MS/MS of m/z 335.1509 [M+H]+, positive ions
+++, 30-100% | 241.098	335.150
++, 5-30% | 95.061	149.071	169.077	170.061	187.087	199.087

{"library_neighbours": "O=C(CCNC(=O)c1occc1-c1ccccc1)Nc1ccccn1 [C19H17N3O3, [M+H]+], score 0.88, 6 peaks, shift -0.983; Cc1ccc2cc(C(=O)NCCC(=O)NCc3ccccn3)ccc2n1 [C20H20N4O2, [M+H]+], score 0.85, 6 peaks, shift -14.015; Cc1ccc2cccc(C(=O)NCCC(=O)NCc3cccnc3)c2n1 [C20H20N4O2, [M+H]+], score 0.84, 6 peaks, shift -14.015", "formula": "C19H18N4O2", "fragments": "241.098 C14H13N2O2+; 199.087 C12H11N2O+; 187.087 C11H11N2O+; 170.061 C11H8NO+; 169.077 C11H9N2+; 149.071 C8H9N2O+; 95.061 C5H7N2+", "smiles": "Cc1ccc2cccc(C(=O)NCCC(=O)Nc3ccncc3)c2n1", "name": "3-[(2-methylquinolin-8-yl)formamido]-N-(pyridin-4-yl)propanamide", "instrument": "Bruker timsTOF Pro 2", "collision_energy": "20 eV", "ccs": "184.7"}
